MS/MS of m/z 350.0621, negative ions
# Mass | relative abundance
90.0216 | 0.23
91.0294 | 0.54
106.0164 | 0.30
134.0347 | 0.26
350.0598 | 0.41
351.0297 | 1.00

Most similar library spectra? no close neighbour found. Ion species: [M+Cl]-. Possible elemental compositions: C17H17NO3S (-0.7 ppm), C11H16F3NO6 (-0.9 ppm), C15H11F2N5O (-1.5 ppm), C12H18ClN5OS (+2.0 ppm), C10H14FN7O2S (+4.2 ppm); 24 CHNOPSFCl formulas within 5 ppm. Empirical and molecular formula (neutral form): C17H17NO3S. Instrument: Orbitrap ID-X. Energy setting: stepped or merged NCE 15/20/60.
